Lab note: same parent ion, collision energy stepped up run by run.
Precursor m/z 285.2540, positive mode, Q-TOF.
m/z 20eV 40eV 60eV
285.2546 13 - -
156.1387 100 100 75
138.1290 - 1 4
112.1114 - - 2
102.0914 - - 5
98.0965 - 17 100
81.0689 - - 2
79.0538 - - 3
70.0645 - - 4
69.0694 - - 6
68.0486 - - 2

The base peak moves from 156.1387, C9H18NO+, at the lowest energy to 98.0965, C6H12N+, at the highest.
Fragmented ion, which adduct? [M+H]+
Which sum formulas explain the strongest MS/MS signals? 156.1387 C9H18NO+, 98.0965 C6H12N+
Give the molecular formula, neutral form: C16H32N2O2
2D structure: CC(O)CN1CCC(CN(C)CC2CCCCO2)CC1
Molecule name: 1-[4-({methyl[(oxan-2-yl)methyl]amino}methyl)piperidin-1-yl]propan-2-ol
